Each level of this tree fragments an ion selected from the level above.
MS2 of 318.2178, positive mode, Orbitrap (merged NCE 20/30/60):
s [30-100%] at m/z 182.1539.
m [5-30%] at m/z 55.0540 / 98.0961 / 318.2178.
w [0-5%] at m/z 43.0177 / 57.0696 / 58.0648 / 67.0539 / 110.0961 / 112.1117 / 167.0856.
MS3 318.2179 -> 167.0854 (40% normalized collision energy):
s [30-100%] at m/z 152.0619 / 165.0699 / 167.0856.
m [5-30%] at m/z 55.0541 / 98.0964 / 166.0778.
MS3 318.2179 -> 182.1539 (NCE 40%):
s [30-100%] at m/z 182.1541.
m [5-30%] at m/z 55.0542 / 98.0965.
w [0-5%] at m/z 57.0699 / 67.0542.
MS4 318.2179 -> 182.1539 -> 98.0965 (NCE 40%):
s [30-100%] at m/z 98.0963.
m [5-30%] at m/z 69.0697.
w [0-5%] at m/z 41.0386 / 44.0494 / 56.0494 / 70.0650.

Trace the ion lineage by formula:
C18H28N3O2+ -(C7H8N2O)-> C11H20NO+ -(C5H8O)-> C6H12N+
{"adduct": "[M+H]+", "formula": "C18H27N3O2", "smiles": "c1nc(OCC2CCN(CC3CCOC3)CC2)cc(C2CC2)n1"}
